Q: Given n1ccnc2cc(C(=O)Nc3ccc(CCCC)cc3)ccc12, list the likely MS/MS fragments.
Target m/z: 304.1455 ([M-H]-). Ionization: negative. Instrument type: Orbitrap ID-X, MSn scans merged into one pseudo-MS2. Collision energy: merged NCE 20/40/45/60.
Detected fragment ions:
<mz>102.0350</mz><i>0.36</i> C7H4N-
<mz>117.0459</mz><i>0.27</i>
<mz>129.0455</mz><i>0.50</i> C8H5N2-
<mz>145.0408</mz><i>0.05</i>
<mz>147.0559</mz><i>0.29</i>
<mz>304.1443</mz><i>1.00</i> C19H18N3O-
